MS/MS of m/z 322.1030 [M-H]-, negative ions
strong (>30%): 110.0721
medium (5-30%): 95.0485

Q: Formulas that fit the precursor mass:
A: C15H18FN3O2S (-0.3 ppm), C12H19F2N3O3S (-3.8 ppm), C10H16ClF2N7O (+9.2 ppm); 53 CHNOPSFCl formulas within 10 ppm
Q: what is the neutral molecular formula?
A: C15H18FN3O2S
Q: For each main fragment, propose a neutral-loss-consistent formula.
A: 110.0721 C5H8N3-
Q: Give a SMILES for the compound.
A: COc1ccc(F)cc1CSCC(=O)Nc1cc(C)nn1C
Q: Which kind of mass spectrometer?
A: Bruker timsTOF Pro 2
Q: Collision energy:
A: 40 eV
Q: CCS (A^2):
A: 182.6
